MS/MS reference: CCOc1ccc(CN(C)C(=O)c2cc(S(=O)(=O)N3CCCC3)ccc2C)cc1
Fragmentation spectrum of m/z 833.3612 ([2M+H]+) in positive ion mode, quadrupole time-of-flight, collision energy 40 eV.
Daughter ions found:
strong (>30%): 135.0812 [C9H11O+]
medium (5-30%): 107.0495 [C7H7O+] 252.0695 [C12H14NO3S+] 295.1119 417.1843 [C22H29N2O4S+]
